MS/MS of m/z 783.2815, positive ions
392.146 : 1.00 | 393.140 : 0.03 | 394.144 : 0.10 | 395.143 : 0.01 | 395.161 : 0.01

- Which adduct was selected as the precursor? [2M+H]+
- Which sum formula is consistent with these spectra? C19H25N3O2S2
- Fragment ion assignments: 392.146 C19H26N3O2S2+
- Instrument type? Bruker timsTOF Pro 2
- Energy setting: 60 eV
- Collision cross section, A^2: 289.2
